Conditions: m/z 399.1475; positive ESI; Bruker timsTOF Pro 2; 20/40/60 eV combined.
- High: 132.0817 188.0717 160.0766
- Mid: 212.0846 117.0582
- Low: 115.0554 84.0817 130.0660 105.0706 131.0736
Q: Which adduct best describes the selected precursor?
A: [M+H]+
Q: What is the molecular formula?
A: C22H23ClN2O3
Q: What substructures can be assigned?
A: amide, lactam, benzene ring, piperidine, aryl chloride
Q: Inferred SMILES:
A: O=C(CN1C(=O)CCc2ccccc21)N1CCC(Oc2ccccc2Cl)CC1
Q: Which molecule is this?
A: 1-{2-[4-(2-chlorophenoxy)piperidin-1-yl]-2-oxoethyl}-1,2,3,4-tetrahydroquinolin-2-one
